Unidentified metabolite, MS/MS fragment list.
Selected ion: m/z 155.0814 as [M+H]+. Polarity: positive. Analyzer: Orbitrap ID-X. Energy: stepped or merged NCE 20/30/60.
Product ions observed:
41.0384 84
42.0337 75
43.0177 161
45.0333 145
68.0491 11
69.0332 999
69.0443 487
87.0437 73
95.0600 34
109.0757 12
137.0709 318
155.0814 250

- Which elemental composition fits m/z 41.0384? C3H5+
- Losses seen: H2O (water) to 137.0709, C2H4O2 (acetic acid) to 95.0600
- Suggest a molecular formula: C7H10N2O2
- RDBE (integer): 4
- Structure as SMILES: CC(CC(=O)O)n1cccn1
- What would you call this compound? 3-(1H-Pyrazol-1-yl)butanoic acid
